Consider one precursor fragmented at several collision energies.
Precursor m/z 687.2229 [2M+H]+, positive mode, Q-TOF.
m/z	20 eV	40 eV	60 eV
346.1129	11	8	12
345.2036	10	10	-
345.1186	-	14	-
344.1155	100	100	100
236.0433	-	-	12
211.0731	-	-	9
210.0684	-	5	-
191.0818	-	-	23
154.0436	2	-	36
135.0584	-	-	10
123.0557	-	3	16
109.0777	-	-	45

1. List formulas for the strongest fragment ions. 344.1155 C18H19ClN3O2+; 191.0818 C10H11N2O2+; 154.0436 C8H9ClN+; 123.0557 C6H7N2O+; 109.0777 C6H9N2+
2. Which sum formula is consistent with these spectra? C18H18ClN3O2
3. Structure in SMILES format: CN1C(=O)CC(C(=O)NCc2cccnc2)C1c1cccc(Cl)c1
